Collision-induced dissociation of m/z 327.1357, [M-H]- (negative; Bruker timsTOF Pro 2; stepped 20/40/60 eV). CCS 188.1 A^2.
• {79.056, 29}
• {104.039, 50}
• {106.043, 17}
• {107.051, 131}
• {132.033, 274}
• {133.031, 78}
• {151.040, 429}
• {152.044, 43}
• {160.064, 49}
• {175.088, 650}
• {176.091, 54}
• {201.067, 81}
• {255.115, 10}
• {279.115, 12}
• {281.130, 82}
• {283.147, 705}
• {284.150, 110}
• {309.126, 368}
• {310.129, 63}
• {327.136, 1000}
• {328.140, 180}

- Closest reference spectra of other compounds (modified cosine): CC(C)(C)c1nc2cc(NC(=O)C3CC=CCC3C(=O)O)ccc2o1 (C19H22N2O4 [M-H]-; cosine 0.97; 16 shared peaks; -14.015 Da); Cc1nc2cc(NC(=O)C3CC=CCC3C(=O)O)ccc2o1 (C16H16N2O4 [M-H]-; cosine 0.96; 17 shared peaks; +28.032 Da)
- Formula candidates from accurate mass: C18H26ClFS (+0.6 ppm), C19H16N6 (-2.0 ppm), C18H20N2O4 (+2.0 ppm), C14H27F2O2PS (-2.3 ppm), C12H29N2O2PS2 (+6.6 ppm); 50 CHNOPSFCl formulas within 10 ppm
- Based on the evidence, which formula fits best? C18H20N2O4
- SMILES: CC(C)c1nc2cc(NC(=O)C3CC=CCC3C(=O)O)ccc2o1
